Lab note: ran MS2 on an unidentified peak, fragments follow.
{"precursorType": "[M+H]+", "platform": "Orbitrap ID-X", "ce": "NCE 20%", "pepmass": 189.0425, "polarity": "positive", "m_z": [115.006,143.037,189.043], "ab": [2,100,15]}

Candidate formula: C7H9ClN2O2. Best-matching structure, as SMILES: CCC(C(=O)O)n1cc(Cl)cn1.
